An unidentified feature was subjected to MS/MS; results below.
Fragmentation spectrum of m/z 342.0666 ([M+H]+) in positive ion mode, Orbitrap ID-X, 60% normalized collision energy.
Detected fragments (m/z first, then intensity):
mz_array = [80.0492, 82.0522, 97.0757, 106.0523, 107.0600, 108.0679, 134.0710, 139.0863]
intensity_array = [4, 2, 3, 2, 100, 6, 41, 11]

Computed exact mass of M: 341.0601
PRECURSOR_FORMULA: C14H17ClN3O3S+
Looking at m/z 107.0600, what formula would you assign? C6H7N2+
Which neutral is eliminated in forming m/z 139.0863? C7H6ClNO2S
Formula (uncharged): C14H16ClN3O3S
double_bond_equivalents: 8
2D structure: COC1(c2nccn2C)CN(S(=O)(=O)c2cccc(Cl)c2)C1
